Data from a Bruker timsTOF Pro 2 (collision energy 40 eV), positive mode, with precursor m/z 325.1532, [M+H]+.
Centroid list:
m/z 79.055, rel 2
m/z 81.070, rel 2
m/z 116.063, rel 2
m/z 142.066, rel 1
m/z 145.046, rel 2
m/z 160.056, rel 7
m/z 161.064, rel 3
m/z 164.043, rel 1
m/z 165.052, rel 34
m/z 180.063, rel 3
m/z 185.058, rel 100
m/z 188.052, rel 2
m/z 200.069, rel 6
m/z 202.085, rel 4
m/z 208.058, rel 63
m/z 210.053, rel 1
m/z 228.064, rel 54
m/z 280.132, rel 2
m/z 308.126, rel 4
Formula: C17H19F3N2O. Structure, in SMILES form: NC1CC(C(=O)N2CCc3c(cccc3C(F)(F)F)C2)C2CC12.
